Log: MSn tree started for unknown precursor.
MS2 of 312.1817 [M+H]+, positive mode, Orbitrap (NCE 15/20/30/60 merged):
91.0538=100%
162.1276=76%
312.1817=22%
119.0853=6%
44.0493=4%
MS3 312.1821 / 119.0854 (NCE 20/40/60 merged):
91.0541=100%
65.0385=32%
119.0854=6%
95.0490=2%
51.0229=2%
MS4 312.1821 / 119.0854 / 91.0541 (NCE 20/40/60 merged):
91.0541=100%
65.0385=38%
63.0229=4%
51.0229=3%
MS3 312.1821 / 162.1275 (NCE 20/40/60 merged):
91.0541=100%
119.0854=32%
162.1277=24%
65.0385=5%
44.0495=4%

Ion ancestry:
C17H22N5O+, minus C8H11N5O gives C9H11+, minus C2H4 gives C7H7+
C17H22N5O+, minus C6H6N4O gives C11H16N+
Molecular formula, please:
C17H21N5O
Identify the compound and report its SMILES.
CC(CN(C)Cc1nnc2c(=O)n(C)ccn12)c1ccccc1
